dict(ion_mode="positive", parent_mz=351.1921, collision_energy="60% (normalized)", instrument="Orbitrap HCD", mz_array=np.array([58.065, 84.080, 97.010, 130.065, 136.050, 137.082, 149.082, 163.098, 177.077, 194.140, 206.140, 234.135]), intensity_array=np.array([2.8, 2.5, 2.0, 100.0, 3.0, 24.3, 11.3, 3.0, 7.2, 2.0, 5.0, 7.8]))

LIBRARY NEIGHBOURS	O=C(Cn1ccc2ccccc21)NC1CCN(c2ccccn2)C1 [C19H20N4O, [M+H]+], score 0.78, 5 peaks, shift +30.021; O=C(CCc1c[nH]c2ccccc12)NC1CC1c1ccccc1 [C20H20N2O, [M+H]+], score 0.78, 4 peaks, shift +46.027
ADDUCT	[M+H]+
FORMULA	C19H22N6O
FRAGMENTS	234.135 C11H16N5O+, 177.077 C8H9N4O+, 149.082 C7H9N4+, 137.082 C6H9N4+, 130.065 C9H8N+
GROUPS	amide, tertiary amine, benzene ring, indole, piperazine, pyrimidine
SMILES	CN1CCN(c2cc(NC(=O)Cn3ccc4ccccc43)ncn2)CC1
